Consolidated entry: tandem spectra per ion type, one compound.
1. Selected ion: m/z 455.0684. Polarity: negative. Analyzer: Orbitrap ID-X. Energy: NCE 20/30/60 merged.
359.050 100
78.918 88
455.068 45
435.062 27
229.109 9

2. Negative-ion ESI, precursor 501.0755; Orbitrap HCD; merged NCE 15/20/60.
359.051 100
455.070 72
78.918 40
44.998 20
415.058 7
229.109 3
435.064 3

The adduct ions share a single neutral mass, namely 456.0757 from 455.0684 as [M-H]-; 456.0773 from 501.0755 as [M+HCOO]-.
formula: C19H20BrF3N4O
fragments: from the [M+HCOO]- precursor, 455.070 C19H19BrF3N4O-, 415.058 C19H17BrFN4O-, 359.051 C16H16BrN4O-, 78.918 Br-
smiles: O=C(c1cc2n(n1)C(C(F)(F)F)CC(c1ccc(Br)cc1)N2)N1CCCCC1
name: 5-(4-bromophenyl)-2-(1-piperidinylcarbonyl)-7-(trifluoromethyl)-4,5,6,7-tetrahydropyrazolo[1,5-a]pyrimidine
